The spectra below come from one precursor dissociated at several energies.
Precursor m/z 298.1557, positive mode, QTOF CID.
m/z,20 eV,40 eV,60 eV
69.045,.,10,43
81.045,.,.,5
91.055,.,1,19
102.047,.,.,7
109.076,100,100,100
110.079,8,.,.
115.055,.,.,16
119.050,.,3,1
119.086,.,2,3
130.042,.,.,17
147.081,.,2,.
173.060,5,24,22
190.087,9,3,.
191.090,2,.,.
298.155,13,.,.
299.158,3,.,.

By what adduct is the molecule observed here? [M+H]+
Which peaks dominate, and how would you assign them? 173.060 C11H9O2+, 115.055 C9H7+, 109.076 C6H9N2+, 91.055 C7H7+, 69.045 C3H5N2+
Which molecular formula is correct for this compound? C17H19N3O2
Structure, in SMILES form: CCc1ccc2occ(C(=O)NC(C)(C)c3ncc[nH]3)c2c1
Name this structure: 5-ethyl-N-[2-(1H-imidazol-2-yl)propan-2-yl]-1-benzofuran-3-carboxamide
